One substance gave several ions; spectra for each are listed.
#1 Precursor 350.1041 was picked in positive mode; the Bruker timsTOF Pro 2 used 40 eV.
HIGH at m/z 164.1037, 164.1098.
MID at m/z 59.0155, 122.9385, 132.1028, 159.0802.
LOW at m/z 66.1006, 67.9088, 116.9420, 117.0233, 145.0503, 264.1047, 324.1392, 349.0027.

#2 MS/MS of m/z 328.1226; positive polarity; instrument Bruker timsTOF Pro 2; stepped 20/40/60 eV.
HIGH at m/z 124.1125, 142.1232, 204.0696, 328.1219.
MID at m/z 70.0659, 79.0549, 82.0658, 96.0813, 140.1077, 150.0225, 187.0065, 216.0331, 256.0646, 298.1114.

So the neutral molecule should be 327.1149 from 350.1041 as [M+Na]+; 327.1153 from 328.1226 as [M+H]+.
FORMULA	C15H21NO5S
FRAGMENTS	from the [M+H]+ precursor, 204.0696 C8H14NO3S+; 142.1232 C8H16NO+; 140.1077 C8H14NO+; 124.1125 C8H14N+; 96.0813 C6H10N+
SMILES	COc1cccc(O)c1S(=O)(=O)N1CCCC1C1CCCO1
